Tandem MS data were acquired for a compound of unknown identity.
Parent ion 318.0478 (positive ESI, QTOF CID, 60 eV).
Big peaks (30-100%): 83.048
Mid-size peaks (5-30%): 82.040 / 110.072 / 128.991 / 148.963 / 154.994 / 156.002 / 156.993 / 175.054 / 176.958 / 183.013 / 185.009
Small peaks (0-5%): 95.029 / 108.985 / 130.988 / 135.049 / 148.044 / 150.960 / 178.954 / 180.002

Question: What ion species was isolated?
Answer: [M+H]+
Question: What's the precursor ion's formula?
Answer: C12H14ClFN3O2S+
Question: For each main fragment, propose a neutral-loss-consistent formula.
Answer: 176.958 C6H3ClFOS+; 148.963 C5H3ClFS+; 110.072 C5H8N3+; 82.040 C3H4N3+
Question: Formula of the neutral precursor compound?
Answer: C12H13ClFN3O2S
Question: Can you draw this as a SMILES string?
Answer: c1(Cl)cccc(S(=O)(=O)Nc2ccn(C(C)C)n2)c1F
